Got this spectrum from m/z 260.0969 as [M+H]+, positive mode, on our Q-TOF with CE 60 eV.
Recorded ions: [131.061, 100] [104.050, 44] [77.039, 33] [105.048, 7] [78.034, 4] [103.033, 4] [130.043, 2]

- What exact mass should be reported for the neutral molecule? 259.0892
- Top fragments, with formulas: 131.061 C8H7N2+; 77.039 C6H5+
- Fragment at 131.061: C8H7N2+
- Marker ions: 77.039 = phenyl
- Which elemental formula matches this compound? C12H13N5S
- Output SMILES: CCc1nsc(NCc2ccc3[nH]cnc3c2)n1
- Identify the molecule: N-[(1H-1,3-benzodiazol-5-yl)methyl]-3-ethyl-1,2,4-thiadiazol-5-amine
